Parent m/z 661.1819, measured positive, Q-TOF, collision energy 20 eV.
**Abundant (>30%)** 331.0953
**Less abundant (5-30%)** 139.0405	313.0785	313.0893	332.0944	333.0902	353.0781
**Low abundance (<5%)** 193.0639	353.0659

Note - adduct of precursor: [2M+H]+. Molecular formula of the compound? C13H18N2O6S. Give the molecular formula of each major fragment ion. 331.0953 C13H19N2O6S+, 193.0639 C6H13N2O3S+, 139.0405 C7H7O3+. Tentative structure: Cc1oc(CNC(=O)C2CCCN2S(C)(=O)=O)cc1C(=O)O.
